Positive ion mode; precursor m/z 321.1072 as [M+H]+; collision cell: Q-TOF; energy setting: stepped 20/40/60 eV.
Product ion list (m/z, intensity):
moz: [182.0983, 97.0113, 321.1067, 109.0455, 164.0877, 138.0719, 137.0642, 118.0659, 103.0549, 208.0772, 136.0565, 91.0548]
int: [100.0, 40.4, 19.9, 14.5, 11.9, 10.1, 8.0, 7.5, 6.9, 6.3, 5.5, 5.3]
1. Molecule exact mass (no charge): 320.0995
2. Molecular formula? C16H17FN2O2S
3. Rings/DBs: 9
4. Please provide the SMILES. O=C(NCc1ccsc1)N1CCOC(c2ccccc2F)C1
5. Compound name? 2-(2-fluorophenyl)-N-[(thiophen-3-yl)methyl]morpholine-4-carboxamide
